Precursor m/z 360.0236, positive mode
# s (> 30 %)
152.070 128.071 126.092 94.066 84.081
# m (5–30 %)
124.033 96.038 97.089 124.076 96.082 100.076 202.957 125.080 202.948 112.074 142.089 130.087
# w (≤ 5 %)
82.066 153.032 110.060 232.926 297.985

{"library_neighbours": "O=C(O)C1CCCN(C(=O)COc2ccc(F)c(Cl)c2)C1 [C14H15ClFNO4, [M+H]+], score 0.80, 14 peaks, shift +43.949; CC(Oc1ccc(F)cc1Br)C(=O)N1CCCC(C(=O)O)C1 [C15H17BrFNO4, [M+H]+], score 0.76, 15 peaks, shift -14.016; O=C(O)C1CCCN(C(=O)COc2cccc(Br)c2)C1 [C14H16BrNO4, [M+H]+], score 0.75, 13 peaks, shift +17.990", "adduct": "[M+H]+", "formula": "C14H15BrFNO4", "fragments": "152.070 C8H10NO2+, 128.071 C6H10NO2+, 126.092 C7H12NO+", "smiles": "O=C(O)C1CCCN(C(=O)COc2ccc(Br)cc2F)C1", "instrument": "Bruker timsTOF Pro 2", "collision_energy": "40 eV", "ccs": "170.7"}
